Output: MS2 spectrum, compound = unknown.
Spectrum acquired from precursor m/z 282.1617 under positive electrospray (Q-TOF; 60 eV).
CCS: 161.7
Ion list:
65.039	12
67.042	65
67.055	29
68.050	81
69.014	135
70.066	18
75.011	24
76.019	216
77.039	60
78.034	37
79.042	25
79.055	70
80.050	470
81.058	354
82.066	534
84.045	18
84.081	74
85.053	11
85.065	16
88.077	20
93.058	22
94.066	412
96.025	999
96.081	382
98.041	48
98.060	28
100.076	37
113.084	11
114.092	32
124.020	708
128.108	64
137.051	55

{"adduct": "[M+H]+", "formula": "C14H20FN3O2", "smiles": "C(=O)(c1ccncc1F)N(C)CC1CC(OC)CN1C"}
